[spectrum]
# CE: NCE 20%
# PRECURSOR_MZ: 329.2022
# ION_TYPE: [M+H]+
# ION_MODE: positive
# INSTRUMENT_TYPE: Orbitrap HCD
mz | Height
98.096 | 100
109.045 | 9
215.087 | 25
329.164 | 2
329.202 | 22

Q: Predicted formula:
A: C20H25FN2O
Q: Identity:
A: 1-{2-[(2-fluorobenzyl)oxy]phenyl}-N-(piperidin-4-ylmethyl)methanamine
Q: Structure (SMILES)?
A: Fc1ccccc1COc1ccccc1CNCC1CCNCC1
